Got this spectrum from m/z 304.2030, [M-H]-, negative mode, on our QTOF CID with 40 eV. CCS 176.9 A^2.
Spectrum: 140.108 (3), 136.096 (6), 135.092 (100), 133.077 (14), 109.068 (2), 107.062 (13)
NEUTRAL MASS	305.2103
PRECURSOR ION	C17H26N3O2-
FRAGMENTS	140.108 C8H14NO-, 135.092 C8H11N2-, 133.077 C8H9N2-, 107.062 C6H7N2-
FORMULA	C17H27N3O2
SMILES	CCc1ncnc(CC)c1C(=O)NCC1CCCC(CO)C1
NAME	4,6-diethyl-N-{[(1S,3R)-3-(hydroxymethyl)cyclohexyl]methyl}pyrimidine-5-carboxamide
